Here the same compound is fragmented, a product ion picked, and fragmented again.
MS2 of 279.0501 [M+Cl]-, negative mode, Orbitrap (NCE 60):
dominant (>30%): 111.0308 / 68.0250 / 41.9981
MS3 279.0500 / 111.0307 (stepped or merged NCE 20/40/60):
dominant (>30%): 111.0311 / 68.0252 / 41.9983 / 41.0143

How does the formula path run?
C8H12ClN4O5-, minus C5H9ClO4 gives C3H3N4O-
FORMULA: C8H12N4O5
SMILES: NC(=O)c1ncn(C2OC(CO)C(O)C2O)n1
NAME: ribavirin
